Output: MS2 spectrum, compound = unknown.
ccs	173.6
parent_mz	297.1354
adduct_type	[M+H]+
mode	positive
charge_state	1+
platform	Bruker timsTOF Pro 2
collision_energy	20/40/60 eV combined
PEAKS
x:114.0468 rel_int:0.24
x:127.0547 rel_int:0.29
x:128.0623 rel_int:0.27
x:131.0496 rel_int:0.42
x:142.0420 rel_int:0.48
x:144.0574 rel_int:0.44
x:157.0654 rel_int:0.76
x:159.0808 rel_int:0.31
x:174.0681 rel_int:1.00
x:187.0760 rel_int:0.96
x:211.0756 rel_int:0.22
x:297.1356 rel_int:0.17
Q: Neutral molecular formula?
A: C16H16N4O2
Q: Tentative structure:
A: COc1ccc2ccc(OCc3nnnn3C3CC3)cc2c1
